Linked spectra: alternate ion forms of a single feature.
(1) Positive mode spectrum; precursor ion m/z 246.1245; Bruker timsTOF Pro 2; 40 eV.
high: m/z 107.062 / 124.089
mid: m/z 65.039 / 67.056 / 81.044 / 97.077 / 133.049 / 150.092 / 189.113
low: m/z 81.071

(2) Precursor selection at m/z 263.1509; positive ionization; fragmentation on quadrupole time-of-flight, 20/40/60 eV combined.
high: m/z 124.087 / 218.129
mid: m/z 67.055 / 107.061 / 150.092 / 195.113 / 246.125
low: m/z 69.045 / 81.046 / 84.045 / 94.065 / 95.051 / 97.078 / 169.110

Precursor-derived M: 262.1438 from 246.1245 as [M+H-NH3]+; 262.1436 from 263.1509 as [M+H]+.
formula	C13H18N4O2
fragments	from the [M+H-NH3]+ precursor, 150.092 C9H12NO+, 124.089 C6H10N3+, 107.062 C6H7N2+, 97.077 C5H9N2+, 81.044 C4H5N2+
smiles	CC(Cn1cccn1)(NC(=O)C1CC=CC1)C(N)=O
name	2-[(cyclopent-3-en-1-yl)formamido]-2-methyl-3-(1H-pyrazol-1-yl)propanamide
